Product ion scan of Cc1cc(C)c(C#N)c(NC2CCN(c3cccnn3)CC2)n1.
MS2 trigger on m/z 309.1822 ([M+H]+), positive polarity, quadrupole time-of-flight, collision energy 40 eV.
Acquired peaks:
MZ 81.045; relInt 72
MZ 108.056; relInt 999
MZ 134.072; relInt 196
MZ 162.103; relInt 168
Ion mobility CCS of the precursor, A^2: 176.8
